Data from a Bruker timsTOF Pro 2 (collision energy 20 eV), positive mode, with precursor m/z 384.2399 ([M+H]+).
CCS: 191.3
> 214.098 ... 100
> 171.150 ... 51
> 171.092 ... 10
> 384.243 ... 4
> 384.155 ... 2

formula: C21H29N5O2
fragments: 214.098 C12H12N3O+, 171.150 C9H19N2O+, 171.092 C11H11N2+
smiles: Cn1ccnc1C(NC(=O)N1CCN(CC2CCCO2)CC1)c1ccccc1
name: N-[(1-methyl-1H-imidazol-2-yl)(phenyl)methyl]-4-[(oxolan-2-yl)methyl]piperazine-1-carboxamide
